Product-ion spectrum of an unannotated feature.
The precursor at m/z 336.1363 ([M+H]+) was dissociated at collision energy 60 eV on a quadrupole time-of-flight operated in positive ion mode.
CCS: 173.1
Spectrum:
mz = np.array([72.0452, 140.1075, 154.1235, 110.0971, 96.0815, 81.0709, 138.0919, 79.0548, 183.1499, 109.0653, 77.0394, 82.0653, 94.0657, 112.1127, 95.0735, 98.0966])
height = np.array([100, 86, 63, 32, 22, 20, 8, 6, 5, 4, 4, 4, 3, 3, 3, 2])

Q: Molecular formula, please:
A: C14H20F3N3OS
Q: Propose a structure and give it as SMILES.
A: C1CN(Cc2ncc(C(F)(F)F)s2)CCC1CC(=O)N(C)C
